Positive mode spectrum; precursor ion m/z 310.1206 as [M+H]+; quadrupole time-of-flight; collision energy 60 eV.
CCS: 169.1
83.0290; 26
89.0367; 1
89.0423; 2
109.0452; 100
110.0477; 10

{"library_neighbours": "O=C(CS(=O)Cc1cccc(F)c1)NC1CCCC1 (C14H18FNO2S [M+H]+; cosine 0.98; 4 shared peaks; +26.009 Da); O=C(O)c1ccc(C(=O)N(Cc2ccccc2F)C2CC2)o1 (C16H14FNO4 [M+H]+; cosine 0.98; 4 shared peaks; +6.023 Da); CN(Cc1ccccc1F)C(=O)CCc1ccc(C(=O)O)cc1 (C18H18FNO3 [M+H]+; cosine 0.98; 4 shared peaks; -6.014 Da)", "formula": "C14H16FN3O4", "groups": "amide, methoxy, benzene ring, aryl fluoride", "smiles": "COCc1nn(CC(=O)N(C)Cc2ccc(F)cc2)c(=O)o1"}
